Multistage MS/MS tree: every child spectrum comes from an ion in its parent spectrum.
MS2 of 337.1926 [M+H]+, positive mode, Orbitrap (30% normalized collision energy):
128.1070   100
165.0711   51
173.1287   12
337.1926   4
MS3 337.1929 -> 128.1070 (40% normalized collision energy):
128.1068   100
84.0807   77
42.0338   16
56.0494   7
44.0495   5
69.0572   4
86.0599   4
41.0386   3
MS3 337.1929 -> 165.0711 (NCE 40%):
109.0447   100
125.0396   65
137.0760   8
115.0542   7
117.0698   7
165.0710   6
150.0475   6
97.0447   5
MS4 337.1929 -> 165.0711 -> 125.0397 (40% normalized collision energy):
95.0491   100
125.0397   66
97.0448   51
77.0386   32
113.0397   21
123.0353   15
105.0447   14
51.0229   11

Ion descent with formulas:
C18H26FN2O3+ -(C11H12FNO2)-> C7H14NO+
C18H26FN2O3+ -(C8H16N2O2)-> C10H10FO+ -(C3H4)-> C7H6FO+
1. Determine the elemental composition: C18H25FN2O3
2. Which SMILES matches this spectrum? CC(C)(C(=O)NC1CCCOc2cc(F)ccc21)N1CCOCC1
